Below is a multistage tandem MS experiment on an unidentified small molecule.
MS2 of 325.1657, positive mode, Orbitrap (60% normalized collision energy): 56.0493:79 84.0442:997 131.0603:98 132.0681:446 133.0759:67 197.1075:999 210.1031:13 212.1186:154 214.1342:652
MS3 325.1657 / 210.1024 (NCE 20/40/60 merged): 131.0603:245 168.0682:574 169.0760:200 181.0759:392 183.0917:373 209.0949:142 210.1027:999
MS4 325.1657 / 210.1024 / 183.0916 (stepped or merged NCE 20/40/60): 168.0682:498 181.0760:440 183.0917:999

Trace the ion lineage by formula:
C18H21N4O2+, minus C5H9NO2 gives C13H12N3+, minus CHN gives C12H11N2+
ADDUCT: [M+H]+
FORMULA: C18H20N4O2
SMILES: O=C1CCC(C(=O)N2CCC(c3ccc4cccnc4n3)CC2)N1
